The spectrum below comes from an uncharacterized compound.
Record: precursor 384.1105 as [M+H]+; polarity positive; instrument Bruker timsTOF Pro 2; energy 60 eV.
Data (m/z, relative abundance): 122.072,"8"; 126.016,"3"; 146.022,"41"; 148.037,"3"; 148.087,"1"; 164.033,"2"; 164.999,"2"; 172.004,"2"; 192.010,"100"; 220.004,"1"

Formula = C16H16F3N5OS
Smiles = O=C(CSc1ccc(C(F)(F)F)cn1)N1CCN(c2ncccn2)CC1
